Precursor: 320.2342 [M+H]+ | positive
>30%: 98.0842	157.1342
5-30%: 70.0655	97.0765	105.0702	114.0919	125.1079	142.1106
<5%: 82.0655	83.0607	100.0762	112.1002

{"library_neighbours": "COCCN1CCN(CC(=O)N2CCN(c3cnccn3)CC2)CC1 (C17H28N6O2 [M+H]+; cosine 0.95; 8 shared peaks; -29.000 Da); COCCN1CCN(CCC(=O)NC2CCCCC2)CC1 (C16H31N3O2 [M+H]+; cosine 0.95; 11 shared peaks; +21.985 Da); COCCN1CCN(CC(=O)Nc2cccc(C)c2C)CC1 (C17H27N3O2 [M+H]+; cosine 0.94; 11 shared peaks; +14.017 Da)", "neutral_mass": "319.2260", "formula": "C18H29N3O2", "smiles": "COCCN1CCN(CCC(=O)NC(C)c2ccccc2)CC1", "instrument": "Bruker timsTOF Pro 2", "collision_energy": "40 eV", "ccs": "185.6"}
